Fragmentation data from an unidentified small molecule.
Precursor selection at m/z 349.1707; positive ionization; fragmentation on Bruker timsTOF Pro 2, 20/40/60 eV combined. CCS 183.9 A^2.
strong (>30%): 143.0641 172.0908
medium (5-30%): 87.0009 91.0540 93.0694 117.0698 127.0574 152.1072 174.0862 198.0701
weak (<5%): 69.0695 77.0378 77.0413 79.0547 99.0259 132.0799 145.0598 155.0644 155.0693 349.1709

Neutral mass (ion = [M+H]+): 349.1707 - 1.0073 = 348.1634 Da.
54 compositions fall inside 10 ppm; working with C17H24N4O2S (+4.1 ppm; RDBE 8).
Main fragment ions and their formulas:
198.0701 C8H12N3OS+, loss of C9H13NO
172.0908 C7H14N3S+, loss of C10H11NO2
152.1072 C9H14NO+, loss of C8H11N3OS
143.0641 C6H11N2S+, loss of C11H14N2O2
91.0540 C7H7+, loss of C10H18N4O2S; benzyl/tropylium
Q: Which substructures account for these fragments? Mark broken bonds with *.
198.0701 *C(=O)NCc1nnc(C(C)(C)C)s1
172.0908 *NCc1nnc(C(C)(C)C)s1
152.1072 *NC(CO)Cc1ccccc1
143.0641 *c1nnc(C(C)(C)C)s1
Best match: CC(C)(C)c1nnc(CNC(=O)NC(CO)Cc2ccccc2)s1 [C17H24N4O2S]
